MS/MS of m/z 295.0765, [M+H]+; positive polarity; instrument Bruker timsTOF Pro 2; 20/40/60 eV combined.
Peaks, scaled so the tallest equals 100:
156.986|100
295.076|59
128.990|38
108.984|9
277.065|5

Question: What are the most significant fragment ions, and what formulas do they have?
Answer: 156.986 C7H3ClFO+, 128.990 C6H3ClF+, 108.984 C6H2Cl+
Question: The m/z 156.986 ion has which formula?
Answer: C7H3ClFO+
Question: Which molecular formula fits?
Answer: C13H12ClFN4O
Question: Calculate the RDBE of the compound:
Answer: 9
Question: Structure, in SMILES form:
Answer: Cc1nnc(NC(=O)c2ccc(F)cc2Cl)n1C1CC1
